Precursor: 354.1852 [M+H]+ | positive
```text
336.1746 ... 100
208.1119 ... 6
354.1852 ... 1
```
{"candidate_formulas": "C25H23NO (-0.1 ppm), C15H32NO4PS (-3.0 ppm), C20H23F4N (+3.6 ppm), C10H21F6N7 (+4.7 ppm); 23 CHNOPSFCl formulas within 5 ppm", "formula": "C25H23NO", "smiles": "c12ccccc1ccc(C(O)(c1ccc3ccccc3c1)C1CCCN1)c2", "name": "(R)-DI-2-NAPHTHYLPROLINOL", "instrument": "Orbitrap ID-X", "collision_energy": "20% (normalized)"}
